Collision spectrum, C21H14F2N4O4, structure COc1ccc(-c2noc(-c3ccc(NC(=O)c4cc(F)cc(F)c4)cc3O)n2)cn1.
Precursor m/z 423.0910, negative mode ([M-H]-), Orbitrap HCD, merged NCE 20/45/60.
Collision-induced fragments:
423.0909 100
289.0421 10
252.0411 53
175.0146 86
132.0090 11
113.0206 61
93.0145 54
41.9983 11
